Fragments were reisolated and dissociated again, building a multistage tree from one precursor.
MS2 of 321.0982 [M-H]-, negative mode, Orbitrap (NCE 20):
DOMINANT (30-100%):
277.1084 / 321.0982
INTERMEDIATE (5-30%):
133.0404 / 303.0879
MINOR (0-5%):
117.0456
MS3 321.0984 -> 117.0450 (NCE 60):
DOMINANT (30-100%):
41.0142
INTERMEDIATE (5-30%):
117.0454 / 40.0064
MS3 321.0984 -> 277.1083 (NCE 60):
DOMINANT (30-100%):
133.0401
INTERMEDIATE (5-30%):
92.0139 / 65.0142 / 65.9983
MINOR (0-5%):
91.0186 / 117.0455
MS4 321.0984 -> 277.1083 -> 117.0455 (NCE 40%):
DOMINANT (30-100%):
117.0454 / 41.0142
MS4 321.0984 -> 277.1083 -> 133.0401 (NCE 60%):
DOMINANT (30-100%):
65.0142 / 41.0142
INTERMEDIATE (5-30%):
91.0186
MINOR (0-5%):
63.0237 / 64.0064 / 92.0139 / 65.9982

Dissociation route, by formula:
C17H13N4O3- -(CO2)-> C16H13N4O-
Deduce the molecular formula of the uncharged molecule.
C17H14N4O3
Annotated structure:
c1cccc(C(=O)O)c1Nc1ccnc(Nc2cccc(O)c2)n1
Name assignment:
4-anilinopyrimidine 8c
